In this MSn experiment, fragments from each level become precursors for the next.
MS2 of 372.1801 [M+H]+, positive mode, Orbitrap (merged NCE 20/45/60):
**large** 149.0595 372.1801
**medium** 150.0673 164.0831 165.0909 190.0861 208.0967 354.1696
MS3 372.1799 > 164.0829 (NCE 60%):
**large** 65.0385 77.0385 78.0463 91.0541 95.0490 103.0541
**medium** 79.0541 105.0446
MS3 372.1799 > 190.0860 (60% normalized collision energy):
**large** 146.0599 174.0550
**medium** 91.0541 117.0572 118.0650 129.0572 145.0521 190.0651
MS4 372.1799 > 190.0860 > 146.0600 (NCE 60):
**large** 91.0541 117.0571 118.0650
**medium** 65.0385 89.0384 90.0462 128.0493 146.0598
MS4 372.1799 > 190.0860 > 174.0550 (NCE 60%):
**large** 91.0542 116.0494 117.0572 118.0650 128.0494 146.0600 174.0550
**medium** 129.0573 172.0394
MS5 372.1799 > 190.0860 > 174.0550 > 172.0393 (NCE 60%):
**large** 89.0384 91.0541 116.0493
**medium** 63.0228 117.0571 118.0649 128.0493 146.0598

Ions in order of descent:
C21H26NO5+ -(C11H14NO3)-> C10H12O2+
C21H26NO5+ -(C10H14O3)-> C11H12NO2+ -(C2H4O)-> C9H8NO+
C21H26NO5+ -(C10H14O3)-> C11H12NO2+ -(CH4)-> C10H8NO2+ -(H2)-> C10H6NO2+
Formula	C21H25NO5
Class	Alkaloids and derivatives > Protoberberine alkaloids and derivatives
Name	Corynoxidine
Smiles	COc1cc2c(cc1OC)C1Cc3ccc(OC)c(OC)c3C[N+]1([O-])CC2
Reported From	Stephania rotunda, Stephania glabra, Berberis nummularia, Berberis integerrima and 2 more
